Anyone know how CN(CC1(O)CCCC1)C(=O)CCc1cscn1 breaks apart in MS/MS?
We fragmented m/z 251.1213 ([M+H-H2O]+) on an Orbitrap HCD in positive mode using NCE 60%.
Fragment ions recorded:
mz=44.9792 int=3 / mz=79.0539 int=6 [C6H7+] / mz=81.0695 int=10 [C6H9+] / mz=85.0103 int=19 / mz=98.0055 int=11 [C4H4NS+] / mz=112.0211 int=100 [C5H6NS+] / mz=116.0161 int=6 / mz=140.0161 int=28 [C6H6NOS+] / mz=144.0439 int=3
